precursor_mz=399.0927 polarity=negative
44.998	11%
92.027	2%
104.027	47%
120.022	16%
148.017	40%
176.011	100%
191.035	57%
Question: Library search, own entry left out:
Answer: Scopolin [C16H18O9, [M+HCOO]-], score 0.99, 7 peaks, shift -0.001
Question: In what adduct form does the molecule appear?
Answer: [M+HCOO]-
Question: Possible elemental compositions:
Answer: C16H18O9 (-1.7 ppm), C20H16ClFN2O (+2.8 ppm), C9H14F3N8O2P (+4.4 ppm); 55 CHNOPSFCl formulas within 5 ppm
Question: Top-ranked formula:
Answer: C16H18O9
Question: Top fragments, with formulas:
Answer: 191.035 C10H7O4-, 176.011 C9H4O4-, 148.017 C8H4O3-
Question: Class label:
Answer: Coumarin glycosides
Question: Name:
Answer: Magnolioside
Question: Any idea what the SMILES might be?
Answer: COc1cc2oc(=O)ccc2cc1OC1OC(CO)C(O)C(O)C1O
Question: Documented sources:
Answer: Artemisia santolinifolia, Artemisia gmelinii and 2 more
Question: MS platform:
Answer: Orbitrap ID-X, MSn scans merged into one pseudo-MS2
Question: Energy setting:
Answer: stepped or merged NCE 15/20/40/60
